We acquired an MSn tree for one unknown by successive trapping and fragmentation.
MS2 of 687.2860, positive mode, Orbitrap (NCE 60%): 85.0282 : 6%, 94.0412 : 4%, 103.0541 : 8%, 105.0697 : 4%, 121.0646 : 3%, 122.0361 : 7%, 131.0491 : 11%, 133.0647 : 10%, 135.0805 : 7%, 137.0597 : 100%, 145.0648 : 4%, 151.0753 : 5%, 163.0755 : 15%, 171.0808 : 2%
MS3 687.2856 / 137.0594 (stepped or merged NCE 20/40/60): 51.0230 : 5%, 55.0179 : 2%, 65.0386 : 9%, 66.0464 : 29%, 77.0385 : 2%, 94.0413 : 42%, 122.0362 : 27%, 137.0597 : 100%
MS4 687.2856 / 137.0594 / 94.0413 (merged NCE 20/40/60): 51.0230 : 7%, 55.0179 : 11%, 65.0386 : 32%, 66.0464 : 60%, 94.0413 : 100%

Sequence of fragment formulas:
C32H47O16+, minus C24H38O14 gives C8H9O2+, minus C2H3O gives C6H6O+
ADDUCT	[M+H]+
FORMULA	C32H46O16
SMILES	COc1cc(CC(COC2OC(CO)C(O)C(O)C2O)C(COC2OC(CO)C(O)C(O)C2O)Cc2ccc(O)c(OC)c2)ccc1O
NAME	Secoisolariciresinol diglucoside
